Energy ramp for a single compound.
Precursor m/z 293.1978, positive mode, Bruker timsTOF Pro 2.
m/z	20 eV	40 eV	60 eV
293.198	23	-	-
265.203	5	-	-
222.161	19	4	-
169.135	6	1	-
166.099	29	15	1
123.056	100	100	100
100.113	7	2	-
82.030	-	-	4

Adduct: [M+H]+
Formula: C15H24N4O2
Smiles: N1(C(=O)c2cn(C)nc2C)CCN(CC(C)C)C(=O)C1C
